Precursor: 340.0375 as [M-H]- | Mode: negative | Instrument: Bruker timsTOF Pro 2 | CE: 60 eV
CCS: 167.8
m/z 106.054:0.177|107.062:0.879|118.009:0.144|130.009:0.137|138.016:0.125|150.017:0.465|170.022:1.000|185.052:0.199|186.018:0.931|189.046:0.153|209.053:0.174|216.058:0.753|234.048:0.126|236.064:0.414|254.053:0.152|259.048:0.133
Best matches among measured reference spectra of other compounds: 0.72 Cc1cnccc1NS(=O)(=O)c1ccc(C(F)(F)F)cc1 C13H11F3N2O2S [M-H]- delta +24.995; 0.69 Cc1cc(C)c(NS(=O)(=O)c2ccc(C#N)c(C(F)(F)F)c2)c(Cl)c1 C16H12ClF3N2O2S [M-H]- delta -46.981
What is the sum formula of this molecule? C14H10F3N3O2S
Ion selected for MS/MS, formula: C14H9F3N3O2S-
Annotated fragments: 170.022 C8H3F3N-; 150.017 C8H2F2N-; 107.062 C6H7N2-
Which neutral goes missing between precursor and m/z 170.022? C6H6N2O2S
Structure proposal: Cc1cnccc1NS(=O)(=O)c1ccc(C#N)c(C(F)(F)F)c1
What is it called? 4-cyano-N-(3-methylpyridin-4-yl)-3-(trifluoromethyl)benzene-1-sulfonamide
